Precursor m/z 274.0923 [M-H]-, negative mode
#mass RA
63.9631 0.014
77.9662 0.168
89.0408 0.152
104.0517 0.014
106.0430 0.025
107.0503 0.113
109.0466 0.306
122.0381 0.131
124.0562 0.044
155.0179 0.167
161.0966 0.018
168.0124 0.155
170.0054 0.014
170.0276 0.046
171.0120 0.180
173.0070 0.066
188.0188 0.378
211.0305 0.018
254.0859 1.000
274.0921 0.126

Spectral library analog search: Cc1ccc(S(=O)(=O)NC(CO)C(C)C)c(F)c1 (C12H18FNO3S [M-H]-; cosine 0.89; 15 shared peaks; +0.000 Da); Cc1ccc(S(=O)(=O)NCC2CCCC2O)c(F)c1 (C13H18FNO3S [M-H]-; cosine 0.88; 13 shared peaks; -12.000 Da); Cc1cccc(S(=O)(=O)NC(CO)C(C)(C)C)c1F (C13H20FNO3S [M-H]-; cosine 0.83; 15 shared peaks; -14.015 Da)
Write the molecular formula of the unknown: C12H18FNO3S
List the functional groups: alcohol; sulfonamide; benzene ring; aryl fluoride
Record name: 2-fluoro-N-(2-hydroxypentyl)-4-methylbenzene-1-sulfonamide
Structure, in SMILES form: CCCC(O)CNS(=O)(=O)c1ccc(C)cc1F
Instrument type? Bruker timsTOF Pro 2
CE: 20/40/60 eV combined
CCS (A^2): 163.7
